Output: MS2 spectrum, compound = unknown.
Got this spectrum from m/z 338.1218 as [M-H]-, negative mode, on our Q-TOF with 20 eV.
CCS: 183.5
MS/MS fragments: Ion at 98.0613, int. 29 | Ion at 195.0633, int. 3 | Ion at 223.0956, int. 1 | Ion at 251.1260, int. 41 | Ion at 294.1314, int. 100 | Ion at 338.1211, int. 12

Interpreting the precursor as [M-H]- gives M = 338.1218 + 1.0073, i.e. 339.1291 Da.
A 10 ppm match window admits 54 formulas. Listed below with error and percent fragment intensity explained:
C12H17N7O5 -0.1 ppm, 100%
C17H19F2NO4 +2.5 ppm, 100%
C11H21N3O9 +3.8 ppm, 100%
Although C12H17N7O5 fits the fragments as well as C17H19F2NO4 does, the formula is C17H19F2NO4 (+2.5 ppm, RDBE 8).
With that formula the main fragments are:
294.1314 C16H18F2NO2-, loss of carbon dioxide (CO2)
195.0633 C11H9F2O-, loss of C6H9NO3
98.0613 C5H8NO-, loss of C12H10F2O3
Spectrum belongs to 1-{[6-(difluoromethoxy)-1,2,3,4-tetrahydronaphthalen-1-yl]carbamoyl}cyclobutane-1-carboxylic acid (C17H19F2NO4); structure given as O=C(O)C1(C(=O)NC2CCCc3cc(OC(F)F)ccc32)CCC1.
